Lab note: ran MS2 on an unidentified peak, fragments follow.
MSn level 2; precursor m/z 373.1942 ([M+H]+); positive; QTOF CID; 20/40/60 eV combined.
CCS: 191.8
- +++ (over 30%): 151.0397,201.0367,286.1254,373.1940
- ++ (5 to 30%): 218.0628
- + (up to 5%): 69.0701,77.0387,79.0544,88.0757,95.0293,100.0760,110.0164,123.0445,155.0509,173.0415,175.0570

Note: [M+H]+ assumed; M = 373.1942 - 1.0073 = 372.1869 Da.
Accurate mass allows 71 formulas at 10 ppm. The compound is C18H26F2N2O4 (+2.3 ppm, 6 rings plus double bonds).
With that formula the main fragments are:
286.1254 C14H18F2NO3+, loss of morpholine (C4H9NO)
218.0628 C9H10F2NO3+, loss of C9H17NO
201.0367 C9H7F2O3+, loss of C9H20N2O
173.0415 C8H7F2O2+, loss of C10H20N2O2
123.0445 C7H7O2+, loss of C11H20F2N2O2
77.0387 C6H5+, loss of C12H22F2N2O4; phenyl
The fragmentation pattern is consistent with COc1cc(C(=O)NCC(C(C)C)N2CCOCC2)ccc1OC(F)F, formula C18H26F2N2O4.
